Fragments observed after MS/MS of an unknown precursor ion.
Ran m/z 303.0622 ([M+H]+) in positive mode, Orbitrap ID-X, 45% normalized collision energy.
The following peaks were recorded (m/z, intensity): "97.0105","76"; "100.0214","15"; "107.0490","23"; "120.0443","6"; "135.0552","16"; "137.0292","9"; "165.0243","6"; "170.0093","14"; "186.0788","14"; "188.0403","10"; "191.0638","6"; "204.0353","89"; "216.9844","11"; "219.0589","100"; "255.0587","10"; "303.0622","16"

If [M+H]+ is correct, the neutral compound is 303.0622 - 1.0073 = 302.0549 Da.
Entry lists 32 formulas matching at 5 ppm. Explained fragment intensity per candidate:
C9H13F3N2O4S +0.4 ppm, 83%
C7H16ClFN6S2 -0.4 ppm, 80%
C15H14N2OS2 +0.6 ppm, 97%
C12H15FN2O2S2 -3.2 ppm, 95%
C12H12F2N2O3S +4.2 ppm, 91%
Formula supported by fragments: C15H14N2OS2, +0.6 ppm, RDBE 10.
Here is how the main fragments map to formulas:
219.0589 C11H11N2OS+, loss of C4H4S
204.0353 C10H8N2OS+, loss of C5H7S
191.0638 C10H11N2S+, loss of C5H4OS
188.0403 C10H8N2S+, loss of C5H7OS
120.0443 C7H6NO+, loss of C8H9NS2
107.0490 C7H7O+, loss of C8H8N2S2
100.0214 C4H6NS+, loss of C11H9NOS
97.0105 C5H5S+, loss of C10H10N2OS
Assign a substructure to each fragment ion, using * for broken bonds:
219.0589 *Cc1csc(Nc2ccccc2OC)n1
204.0353 *c1csc(Nc2ccccc2OC)n1
191.0638 *Cc1csc(Nc2ccccc2*)n1
188.0403 *Cc1csc(Nc2ccccc2*)n1
Spectrum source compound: COc1ccccc1Nc1nc(Cc2ccsc2)cs1, C15H14N2OS2.
